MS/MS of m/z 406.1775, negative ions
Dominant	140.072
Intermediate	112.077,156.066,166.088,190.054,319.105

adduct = [M+HCOO]-
formula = C19H24FN3O3
fragments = 140.072 C7H10NO2-; 112.077 C6H10NO-
groups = amide, benzene ring, piperidine, aryl fluoride
smiles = N1(C(=O)CCC(=O)NCCC)CCC(c2noc3cc(F)ccc23)CC1
instrument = Bruker timsTOF Pro 2
collision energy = 40 eV
ccs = 195.5
